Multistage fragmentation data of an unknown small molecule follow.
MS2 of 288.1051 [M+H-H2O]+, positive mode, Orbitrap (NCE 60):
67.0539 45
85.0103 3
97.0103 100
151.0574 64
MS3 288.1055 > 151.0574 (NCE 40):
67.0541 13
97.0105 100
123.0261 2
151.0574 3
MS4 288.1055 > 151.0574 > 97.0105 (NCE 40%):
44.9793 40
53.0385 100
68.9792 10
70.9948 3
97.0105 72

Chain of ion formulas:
C16H18NO2S+ -(C7H7NO2)-> C9H11S+ -(C4H6)-> C5H5S+
1. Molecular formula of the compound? C16H19NO3S
2. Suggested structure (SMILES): O=C(NCC(O)c1ccoc1)C1(c2cccs2)CCCC1
